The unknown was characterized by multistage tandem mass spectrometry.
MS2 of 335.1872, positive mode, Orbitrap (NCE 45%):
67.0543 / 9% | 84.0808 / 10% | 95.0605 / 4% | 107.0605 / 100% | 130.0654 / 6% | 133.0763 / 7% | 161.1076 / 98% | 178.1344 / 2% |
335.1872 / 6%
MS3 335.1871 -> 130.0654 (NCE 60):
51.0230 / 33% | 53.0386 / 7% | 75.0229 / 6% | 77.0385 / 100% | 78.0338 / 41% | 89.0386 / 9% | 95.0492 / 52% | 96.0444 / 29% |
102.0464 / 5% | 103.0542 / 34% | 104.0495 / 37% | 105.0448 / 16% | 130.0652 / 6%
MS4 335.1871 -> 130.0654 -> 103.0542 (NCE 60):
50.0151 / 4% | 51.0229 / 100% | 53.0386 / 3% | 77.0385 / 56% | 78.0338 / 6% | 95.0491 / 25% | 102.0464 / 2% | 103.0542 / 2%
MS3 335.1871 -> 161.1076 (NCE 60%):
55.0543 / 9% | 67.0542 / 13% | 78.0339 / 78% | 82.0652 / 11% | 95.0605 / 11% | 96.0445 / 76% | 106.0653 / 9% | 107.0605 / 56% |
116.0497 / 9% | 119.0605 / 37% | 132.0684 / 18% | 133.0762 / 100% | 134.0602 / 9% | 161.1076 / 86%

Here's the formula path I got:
C20H23N4O+ -(C11H15N3O)-> C9H8N+ -(CHN)-> C8H7+
C20H23N4O+ -(C10H10N2O)-> C10H13N2+
Question: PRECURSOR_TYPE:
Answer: [M+H]+
Question: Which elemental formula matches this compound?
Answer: C20H22N4O
Question: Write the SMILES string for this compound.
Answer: N#Cc1ccc(CCC(=O)NCC2CCCN2c2ccccn2)cc1
